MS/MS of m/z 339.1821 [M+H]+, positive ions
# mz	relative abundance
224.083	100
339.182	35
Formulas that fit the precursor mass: C12H22N10S (-0.4 ppm), C10H24FN8O2P (+1.3 ppm), C19H22N4O2 (+1.6 ppm), C11H23F5N4O2 (+2.1 ppm), C19H30OS2 (+3.0 ppm); 38 CHNOPSFCl formulas within 10 ppm. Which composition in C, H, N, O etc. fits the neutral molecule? C19H22N4O2. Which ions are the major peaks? 224.083 C13H10N3O+. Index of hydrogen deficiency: 11. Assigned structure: CN(CC1CCOC1)C(=O)c1cnn(CCC#N)c1-c1ccccc1. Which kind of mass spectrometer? Bruker timsTOF Pro 2. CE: 20 eV. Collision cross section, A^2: 180.0.
